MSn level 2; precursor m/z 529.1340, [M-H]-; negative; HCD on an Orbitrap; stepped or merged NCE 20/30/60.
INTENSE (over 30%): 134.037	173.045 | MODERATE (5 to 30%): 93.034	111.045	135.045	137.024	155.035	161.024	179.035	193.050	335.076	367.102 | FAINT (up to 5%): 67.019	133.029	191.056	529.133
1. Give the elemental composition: C26H26O12
2. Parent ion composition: C26H25O12-
3. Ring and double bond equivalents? 14
4. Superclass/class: Alcohols and polyols
5. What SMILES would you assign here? COc1ccc(C=CC(=O)OC2C(O)CC(O)(C(=O)O)CC2OC(=O)C=Cc2ccc(O)c(O)c2)cc1O
